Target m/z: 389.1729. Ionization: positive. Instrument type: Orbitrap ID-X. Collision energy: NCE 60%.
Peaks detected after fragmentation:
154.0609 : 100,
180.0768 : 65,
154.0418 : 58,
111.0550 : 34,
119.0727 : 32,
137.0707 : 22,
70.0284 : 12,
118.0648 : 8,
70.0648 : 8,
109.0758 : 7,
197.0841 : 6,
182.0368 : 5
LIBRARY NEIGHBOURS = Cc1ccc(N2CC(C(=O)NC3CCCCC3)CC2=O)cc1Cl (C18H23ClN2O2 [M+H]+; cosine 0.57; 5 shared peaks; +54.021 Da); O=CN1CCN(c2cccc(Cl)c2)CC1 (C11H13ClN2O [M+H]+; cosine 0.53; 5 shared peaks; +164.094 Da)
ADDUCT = [M+H]+
FORMULA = C20H25ClN4O2
FRAGMENTS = 180.0768 C8H10N3O2+; 154.0609 C6H8N3O2+; 154.0418 C8H9ClN+
RDBE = 10
CLASS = Piperazines
SMILES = O=c1cc(N2CCN(c3cccc(Cl)c3)CC2)[nH]c(=O)n1C1CCCCC1
